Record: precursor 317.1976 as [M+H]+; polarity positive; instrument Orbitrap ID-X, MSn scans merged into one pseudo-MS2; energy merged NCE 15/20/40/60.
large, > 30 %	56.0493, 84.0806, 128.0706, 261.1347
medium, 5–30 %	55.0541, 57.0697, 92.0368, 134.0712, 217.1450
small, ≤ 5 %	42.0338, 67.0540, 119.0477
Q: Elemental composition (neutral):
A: C17H24N4O2
Q: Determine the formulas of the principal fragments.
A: 261.1347 C13H17N4O2+; 84.0806 C5H10N+; 56.0493 C3H6N+
Q: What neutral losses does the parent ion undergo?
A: C4H8 (butene) to 261.1347
Q: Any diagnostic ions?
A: 84.0806 = tetrahydropyridinium (piperidine type), 57.0697 = butyl cation
Q: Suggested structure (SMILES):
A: c1cc(C#N)cc(N(C)C2CCN(C(=O)OC(C)(C)C)CC2)n1
